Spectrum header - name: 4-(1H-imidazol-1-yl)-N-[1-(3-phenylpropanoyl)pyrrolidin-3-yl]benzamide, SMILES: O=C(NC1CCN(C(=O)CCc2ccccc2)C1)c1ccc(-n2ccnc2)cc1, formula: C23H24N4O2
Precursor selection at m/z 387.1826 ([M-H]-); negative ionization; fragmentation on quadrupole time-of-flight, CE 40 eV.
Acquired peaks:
<mzs>143.062 255.126 111.056 148.076 185.074 387.183 226.099</mzs>
<intensities>100.0 39.6 13.2 4.0 3.5 3.3 3.2</intensities>
<label>"C9H7N2-" "C14H15N4O-" "C5H7N2O-" "C9H10NO-" "C11H9N2O-" "C23H23N4O2-" "C13H12N3O-"</label>
